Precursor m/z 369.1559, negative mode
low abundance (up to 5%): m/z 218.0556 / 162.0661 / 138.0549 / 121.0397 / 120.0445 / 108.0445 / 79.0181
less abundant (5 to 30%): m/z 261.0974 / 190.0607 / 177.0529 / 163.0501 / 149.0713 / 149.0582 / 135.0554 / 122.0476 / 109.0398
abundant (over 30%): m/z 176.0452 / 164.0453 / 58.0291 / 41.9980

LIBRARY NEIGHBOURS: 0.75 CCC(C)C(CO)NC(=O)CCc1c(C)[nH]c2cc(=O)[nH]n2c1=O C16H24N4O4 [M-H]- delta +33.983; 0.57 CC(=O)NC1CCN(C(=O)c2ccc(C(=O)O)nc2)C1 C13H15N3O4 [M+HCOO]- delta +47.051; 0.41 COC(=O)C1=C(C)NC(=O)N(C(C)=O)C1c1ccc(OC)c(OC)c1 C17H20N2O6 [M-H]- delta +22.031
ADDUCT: [M-H]-
FORMULA: C19H22N4O4
FRAGMENTS: 164.0453 C7H6N3O2-; 58.0291 C2H4NO-; 41.9980 CNO-
DIAGNOSTIC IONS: 41.9980 = cyanate
NAME: N-(1-benzyl-2-hydroxy-ethyl)-3-(5-methyl-2,7-dioxo-1,4-dihydropyrazolo[1,5-a]pyrimidin-6-yl)propanamide
SMILES: Cc1[nH]c2cc(=O)[nH]n2c(=O)c1CCC(=O)NC(CO)Cc1ccccc1
INSTRUMENT: Orbitrap ID-X
COLLISION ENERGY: 60% (normalized)
